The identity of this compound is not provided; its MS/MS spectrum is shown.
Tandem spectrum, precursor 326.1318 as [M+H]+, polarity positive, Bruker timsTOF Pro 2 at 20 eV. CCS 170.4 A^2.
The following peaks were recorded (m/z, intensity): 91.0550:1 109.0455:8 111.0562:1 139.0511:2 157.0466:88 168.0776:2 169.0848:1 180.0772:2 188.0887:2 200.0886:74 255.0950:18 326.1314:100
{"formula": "C15H17F2N3O3", "smiles": "Cc1cc(NC(=O)CN(C)Cc2ccccc2OC(F)F)no1", "name": "2-({[2-(difluoromethoxy)phenyl]methyl}(methyl)amino)-N-(5-methyl-1,2-oxazol-3-yl)acetamide"}
